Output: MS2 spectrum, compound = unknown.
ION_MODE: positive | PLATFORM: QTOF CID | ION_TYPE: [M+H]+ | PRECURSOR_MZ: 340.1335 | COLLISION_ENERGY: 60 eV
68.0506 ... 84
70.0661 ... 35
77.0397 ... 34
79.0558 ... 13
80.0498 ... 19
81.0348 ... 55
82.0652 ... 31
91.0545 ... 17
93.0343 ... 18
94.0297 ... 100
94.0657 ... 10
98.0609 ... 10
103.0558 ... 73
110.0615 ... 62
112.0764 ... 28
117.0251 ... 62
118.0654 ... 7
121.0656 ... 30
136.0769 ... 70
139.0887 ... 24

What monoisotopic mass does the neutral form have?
339.1253
Formula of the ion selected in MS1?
C15H22N3O4S+
Deduce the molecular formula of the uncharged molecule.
C15H21N3O4S
Rings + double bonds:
7
Which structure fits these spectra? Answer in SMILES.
c1ccc(C2CCCN2S(=O)(=O)N(C)Cc2c(C)noc2C)o1
